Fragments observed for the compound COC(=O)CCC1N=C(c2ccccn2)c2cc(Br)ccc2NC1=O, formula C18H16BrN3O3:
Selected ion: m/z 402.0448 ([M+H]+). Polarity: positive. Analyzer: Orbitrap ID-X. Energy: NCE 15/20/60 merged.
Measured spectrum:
[80.0493,10.2] / [182.0839,6.4] / [208.0634,8.8] / [218.0840,4.6] / [234.0788,13.0] / [235.0744,8.8] / [258.9867,11.8] / [259.9946,4.8] / [285.9981,4.1] / [286.9817,5.6] / [297.0027,5.0] / [312.9972,18.3] / [340.9920,4.4] / [342.0233,7.3] / [370.0179,100.0] / [402.0444,55.0]
